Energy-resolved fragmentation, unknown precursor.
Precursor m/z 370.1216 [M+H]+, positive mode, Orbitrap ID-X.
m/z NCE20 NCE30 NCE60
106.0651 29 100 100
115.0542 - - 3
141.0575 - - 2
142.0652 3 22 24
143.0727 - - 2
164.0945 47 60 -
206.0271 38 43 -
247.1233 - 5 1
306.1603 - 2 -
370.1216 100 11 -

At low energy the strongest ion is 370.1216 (C19H20N3O3S+), but at high energy 106.0651 (C7H8N+) outgrows it.
fragments: 206.0271 C10H8NO2S+; 164.0945 C9H12N2O+; 142.0652 C10H8N+; 106.0651 C7H8N+
formula: C19H19N3O3S
smiles: C(C(=O)NC)c1ccc(NS(=O)(=O)c2c(C)ccc3cccnc23)cc1
